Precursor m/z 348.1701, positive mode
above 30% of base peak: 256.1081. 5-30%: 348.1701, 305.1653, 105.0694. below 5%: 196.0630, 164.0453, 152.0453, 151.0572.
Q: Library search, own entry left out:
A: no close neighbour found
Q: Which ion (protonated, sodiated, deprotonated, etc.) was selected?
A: [M+H]+
Q: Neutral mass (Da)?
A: 347.1634
Q: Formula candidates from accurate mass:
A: C21H21N3O2 (-1.6 ppm), C11H27FN3O6P (+1.9 ppm), C14H26F4NO2P (-2.6 ppm), C10H26FN5O5S (-3.0 ppm), C15H26ClF4NO (-3.1 ppm); 23 CHNOPSFCl formulas within 5 ppm
Q: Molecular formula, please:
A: C21H21N3O2
Q: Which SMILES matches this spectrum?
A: c1cccc(CCN2CC3=C(C2=O)C(c2ccccc2C)NC(=O)N3)c1
Q: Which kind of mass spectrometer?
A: Orbitrap ID-X
Q: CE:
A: NCE 30
